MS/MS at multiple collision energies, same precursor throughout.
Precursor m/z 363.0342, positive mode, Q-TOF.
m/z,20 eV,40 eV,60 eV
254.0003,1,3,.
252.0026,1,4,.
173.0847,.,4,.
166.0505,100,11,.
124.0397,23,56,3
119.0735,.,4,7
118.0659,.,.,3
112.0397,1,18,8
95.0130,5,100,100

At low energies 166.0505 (C8H8NO3+) dominates the spectrum; 95.0130 (C5H3O2+) does so at high energies.
{"adduct": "[M+H]+", "formula": "C16H15BrN2O3", "smiles": "O=C(NCCC(=O)N1CCc2ccc(Br)cc21)c1ccco1"}
